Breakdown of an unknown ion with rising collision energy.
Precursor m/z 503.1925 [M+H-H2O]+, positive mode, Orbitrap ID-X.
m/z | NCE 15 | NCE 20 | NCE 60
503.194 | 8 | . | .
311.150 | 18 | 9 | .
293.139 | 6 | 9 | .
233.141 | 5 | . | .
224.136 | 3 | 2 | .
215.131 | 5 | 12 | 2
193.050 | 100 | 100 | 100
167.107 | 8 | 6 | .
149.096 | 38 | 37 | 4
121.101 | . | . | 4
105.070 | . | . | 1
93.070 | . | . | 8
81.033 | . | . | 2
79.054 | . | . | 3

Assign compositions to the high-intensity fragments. 311.150 C16H23O6+; 193.050 C10H9O4+; 149.096 C10H13O+. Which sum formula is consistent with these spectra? C26H32O11. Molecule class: Saccharolipids. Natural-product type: Polyketides / Chromanes. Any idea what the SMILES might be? Cc1cc(=O)c2c(O)cc(OC3OC(COC(=O)C4=CCC(C(C)(C)O)CC4)C(O)C(O)C3O)cc2o1. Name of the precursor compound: cypellocarpin C.
